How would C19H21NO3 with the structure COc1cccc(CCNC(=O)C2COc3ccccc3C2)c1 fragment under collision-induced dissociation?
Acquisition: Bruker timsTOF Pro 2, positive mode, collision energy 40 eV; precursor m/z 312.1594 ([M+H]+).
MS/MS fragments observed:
77.039(76) "C6H5+";
79.054(115) "C6H7+";
91.055(30) "C7H7+";
103.055(110) "C8H7+";
105.070(999) "C8H9+";
115.054(21) "C9H7+";
120.058(57) "C8H8O+";
133.065(589) "C9H9O+";
135.081(987) "C9H11O+";
152.107(24) "C9H14NO+"
Ion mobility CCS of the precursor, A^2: 171.2
